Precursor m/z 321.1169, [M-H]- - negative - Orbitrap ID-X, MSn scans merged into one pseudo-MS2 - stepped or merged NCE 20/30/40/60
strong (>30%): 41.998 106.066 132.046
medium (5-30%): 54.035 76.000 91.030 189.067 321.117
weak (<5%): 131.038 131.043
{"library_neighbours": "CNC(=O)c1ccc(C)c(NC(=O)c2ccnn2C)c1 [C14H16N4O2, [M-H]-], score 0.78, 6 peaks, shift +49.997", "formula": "C15H16F2N4O2", "name": "3-(difluoromethyl)-1-methyl-N-[2-methyl-5-(methylcarbamoyl)phenyl]-1H-pyrazole-4-carboxamide", "smiles": "CNC(=O)c1ccc(C)c(NC(=O)c2cn(C)nc2C(F)F)c1"}
